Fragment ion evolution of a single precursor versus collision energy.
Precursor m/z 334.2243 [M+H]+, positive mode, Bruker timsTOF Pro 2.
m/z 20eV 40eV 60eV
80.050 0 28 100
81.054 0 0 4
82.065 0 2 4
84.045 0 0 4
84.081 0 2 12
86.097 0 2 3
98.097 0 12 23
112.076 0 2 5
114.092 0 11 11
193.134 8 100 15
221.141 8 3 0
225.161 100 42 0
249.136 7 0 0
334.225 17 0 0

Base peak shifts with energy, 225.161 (C12H21N2O2+) first, then 80.050 (C5H6N+) at the top of the ramp.
Dominant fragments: 225.161 C12H21N2O2+, 193.134 C11H17N2O+, 114.092 C6H12NO+, 98.097 C6H12N+, 84.081 C5H10N+, 80.050 C5H6N+. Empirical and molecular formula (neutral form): C17H27N5O2. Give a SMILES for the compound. N1(CC(=O)N2CCCCC2)CC(OC)CC1c1nnc2n1CCC2.
